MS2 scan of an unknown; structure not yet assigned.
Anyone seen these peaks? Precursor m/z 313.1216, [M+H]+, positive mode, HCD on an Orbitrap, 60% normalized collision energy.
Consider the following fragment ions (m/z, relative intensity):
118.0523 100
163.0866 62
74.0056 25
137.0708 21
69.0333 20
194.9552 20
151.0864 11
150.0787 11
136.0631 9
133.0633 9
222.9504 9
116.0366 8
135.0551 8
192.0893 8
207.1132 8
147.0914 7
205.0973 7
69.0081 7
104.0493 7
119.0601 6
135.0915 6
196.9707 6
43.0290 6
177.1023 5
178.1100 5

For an [M+H]+ ion, the uncharged species has mass 313.1216 - 1.0073 = 312.1143 Da.
24 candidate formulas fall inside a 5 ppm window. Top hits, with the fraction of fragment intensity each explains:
C14H20N2O4S -0.2 ppm, 89%
C12H14F2N6O2 -1.0 ppm, 85%
C13H18FN4O2P -2.6 ppm, 85%
C8H21N6O3PS +3.1 ppm, 86%
C14H18ClFN4O -3.2 ppm, 85%
Taking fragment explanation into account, C14H20N2O4S ranks highest (-0.2 ppm; RDBE 6).
Working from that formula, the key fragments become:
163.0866 C9H11N2O+, loss of C5H10O3S
151.0864 C8H11N2O+, loss of C6H10O3S
150.0787 C8H10N2O+, loss of C6H11O3S
137.0708 C7H9N2O+, loss of C7H12O3S
136.0631 C7H8N2O+, loss of C7H13O3S
118.0523 C7H6N2+, loss of C7H15O4S
116.0366 C7H4N2+, loss of C7H17O4S
74.0056 C2H4NS+, loss of C12H17NO4
69.0333 C4H5O+, loss of C10H16N2O3S
Substructure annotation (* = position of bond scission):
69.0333 *CCCC(*)=O
Spectrum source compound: COc1cc(NS(=O)(=O)C(C)C)ccc1N1CCCC1=O, C14H20N2O4S.
